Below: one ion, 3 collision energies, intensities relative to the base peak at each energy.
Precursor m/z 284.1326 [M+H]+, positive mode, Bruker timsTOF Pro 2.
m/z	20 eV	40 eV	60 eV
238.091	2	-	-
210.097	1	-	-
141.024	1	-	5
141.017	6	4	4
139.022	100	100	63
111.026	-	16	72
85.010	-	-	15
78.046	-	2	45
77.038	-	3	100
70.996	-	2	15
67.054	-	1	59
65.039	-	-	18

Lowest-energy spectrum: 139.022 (C7H7OS+) on top. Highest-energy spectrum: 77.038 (C6H5+) on top.
Q: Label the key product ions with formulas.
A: 139.022 C7H7OS+, 111.026 C6H7S+, 78.046 C6H6+, 77.038 C6H5+, 67.054 C5H7+, 65.039 C5H5+
Q: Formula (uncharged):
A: C14H21NO3S
Q: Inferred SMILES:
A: CC(C)(C(=O)OCC)N(C)C(=O)c1cc(C)sc1C
